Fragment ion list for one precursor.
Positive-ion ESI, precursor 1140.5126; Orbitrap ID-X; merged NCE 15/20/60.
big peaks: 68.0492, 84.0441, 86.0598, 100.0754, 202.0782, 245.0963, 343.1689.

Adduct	[M+H]+
Fragments	343.1689 C24H23O2+
Formula	C58H73N7O17
Rdbe	26
Groups	amide, lactam, phenol, alcohol, benzene ring, pyrrolidine
Name	Anidulafungin
Smiles	CCCCCOc1ccc(-c2ccc(-c3ccc(C(=O)NC4CC(O)C(O)NC(=O)C5C(O)C(C)CN5C(=O)C(C(C)O)NC(=O)C(C(O)C(O)c5ccc(O)cc5)NC(=O)C5CC(O)CN5C(=O)C(C(C)O)NC4=O)cc3)cc2)cc1
